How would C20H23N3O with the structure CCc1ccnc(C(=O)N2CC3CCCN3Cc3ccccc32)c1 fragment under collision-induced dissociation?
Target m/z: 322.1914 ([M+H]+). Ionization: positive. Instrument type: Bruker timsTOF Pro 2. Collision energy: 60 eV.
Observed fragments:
# high (30-100%)
106.066
# mid (5-30%)
77.039 / 79.055 / 91.055 / 118.065 / 120.081 / 144.080
# low (0-5%)
130.066
CCS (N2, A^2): 175.0
